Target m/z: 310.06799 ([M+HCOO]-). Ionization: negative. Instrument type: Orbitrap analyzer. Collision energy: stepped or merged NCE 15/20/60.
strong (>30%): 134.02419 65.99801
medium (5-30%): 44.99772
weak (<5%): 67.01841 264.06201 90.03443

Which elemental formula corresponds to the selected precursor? C12H12N3O7-
Based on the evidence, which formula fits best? C11H11N3O5
List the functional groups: amide; alcohol; furan
Give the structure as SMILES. NC(=O)C(O)CNC(=O)c1cc(-c2ccco2)on1
Name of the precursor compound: 3-{[5-(furan-2-yl)-1,2-oxazol-3-yl]formamido}-2-hydroxypropanamide
